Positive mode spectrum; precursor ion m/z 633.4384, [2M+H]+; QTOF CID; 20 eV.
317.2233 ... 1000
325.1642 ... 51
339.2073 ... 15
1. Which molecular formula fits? C19H28N2O2
2. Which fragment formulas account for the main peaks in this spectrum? 317.2233 C19H29N2O2+
